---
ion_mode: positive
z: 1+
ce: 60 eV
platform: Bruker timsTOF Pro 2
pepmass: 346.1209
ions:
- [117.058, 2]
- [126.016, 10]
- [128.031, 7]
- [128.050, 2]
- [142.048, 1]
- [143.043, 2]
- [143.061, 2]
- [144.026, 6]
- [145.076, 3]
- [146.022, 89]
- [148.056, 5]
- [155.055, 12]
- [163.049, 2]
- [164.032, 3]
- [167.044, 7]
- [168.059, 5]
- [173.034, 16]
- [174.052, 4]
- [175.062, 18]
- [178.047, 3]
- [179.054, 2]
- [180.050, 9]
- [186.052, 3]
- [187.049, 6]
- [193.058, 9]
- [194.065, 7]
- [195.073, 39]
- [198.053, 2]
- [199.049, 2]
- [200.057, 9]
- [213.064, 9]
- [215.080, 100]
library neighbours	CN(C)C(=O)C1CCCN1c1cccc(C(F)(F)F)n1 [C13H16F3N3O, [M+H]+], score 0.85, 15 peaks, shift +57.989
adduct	[M+H]+
formula	C15H18F3N3OS
groups	amide, thioether, pyridine, pyrrolidine, trifluoromethyl
smiles	O=C(C1CCCN1c1cccc(C(F)(F)F)n1)N1CCSCC1
